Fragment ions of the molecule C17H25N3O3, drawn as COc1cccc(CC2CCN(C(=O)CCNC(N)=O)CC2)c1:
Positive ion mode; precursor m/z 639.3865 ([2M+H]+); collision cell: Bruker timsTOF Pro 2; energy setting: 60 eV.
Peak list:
303.1714	100	C17H23N2O3+
206.1553	81	C13H20NO+
260.1650	55	C16H22NO2+
277.1922	28	C16H25N2O2+
115.0508	3	C4H7N2O2+
CCS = 243.5
